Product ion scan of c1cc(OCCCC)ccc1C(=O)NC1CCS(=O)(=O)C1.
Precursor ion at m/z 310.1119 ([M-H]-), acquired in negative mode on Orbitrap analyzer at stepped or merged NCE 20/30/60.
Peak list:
310.1109 100% = C15H20NO4S-; 63.9619 99% = O2S-; 78.9853 49% = CH3O2S-; 192.1022 35% = C11H14NO2-; 246.1491 10% = C15H20NO2-; 234.1126 9%; 41.9980 7% = CNO-; 218.1179 5% = C13H16NO2-; 64.9697 3% = HO2S-; 74.9904 3% = C2H3OS-; 106.0418 3% = C7H6O-
